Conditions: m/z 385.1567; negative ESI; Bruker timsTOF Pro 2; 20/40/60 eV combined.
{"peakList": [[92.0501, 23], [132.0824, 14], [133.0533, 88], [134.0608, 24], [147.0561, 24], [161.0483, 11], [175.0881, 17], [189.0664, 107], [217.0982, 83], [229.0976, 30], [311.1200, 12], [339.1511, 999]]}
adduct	[M+HCOO]-
neutral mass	340.1587
candidate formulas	C20H21FN2O2 (-0.6 ppm), C14H27Cl2FN4 (-3.5 ppm), C20H24N2OS (-7.2 ppm), C10H25ClN8OS (+7.2 ppm), C14H28O7S (+8.6 ppm); 45 CHNOPSFCl formulas within 10 ppm
formula	C20H21FN2O2
fragments	339.1511 C20H20FN2O2-, 189.0664 C10H9N2O2-, 133.0533 C8H7NO-
smiles	CC(=O)Nc1ccc(C(=O)N(CCc2cccc(F)c2)C2CC2)cc1
